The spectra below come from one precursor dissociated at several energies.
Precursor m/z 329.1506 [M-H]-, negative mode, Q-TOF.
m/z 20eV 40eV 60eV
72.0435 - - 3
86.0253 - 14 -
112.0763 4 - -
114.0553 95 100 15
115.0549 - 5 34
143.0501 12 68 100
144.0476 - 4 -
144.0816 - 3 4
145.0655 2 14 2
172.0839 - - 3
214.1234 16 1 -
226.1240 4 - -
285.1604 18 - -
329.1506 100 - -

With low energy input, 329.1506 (C18H21N2O4-) is the prominent product ion; with high energy input, 143.0501 (C10H7O-) is.
- Annotated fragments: 285.1604 C17H21N2O2-, 214.1234 C14H16NO-, 145.0655 C10H9O-, 143.0501 C10H7O-, 115.0549 C9H7-, 114.0553 C5H8NO2-, 86.0253 C3H4NO2-
- Assigned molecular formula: C18H22N2O4
- Assigned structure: CC(=O)N1CCc2ccccc2C1CC(=O)N(CC(=O)O)C1CC1
